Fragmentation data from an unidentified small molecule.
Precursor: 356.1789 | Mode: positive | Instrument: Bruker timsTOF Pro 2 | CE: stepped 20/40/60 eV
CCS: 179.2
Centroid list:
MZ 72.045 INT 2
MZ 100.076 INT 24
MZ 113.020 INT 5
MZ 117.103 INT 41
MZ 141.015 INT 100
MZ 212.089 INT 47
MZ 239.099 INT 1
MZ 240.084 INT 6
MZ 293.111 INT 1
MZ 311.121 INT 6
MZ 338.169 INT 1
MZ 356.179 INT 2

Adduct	[M+H]+
Formula	C17H23F2N3O3
Smiles	CC(C)C(NC(=O)c1c(F)cccc1F)C(=O)NCCC(=O)N(C)C
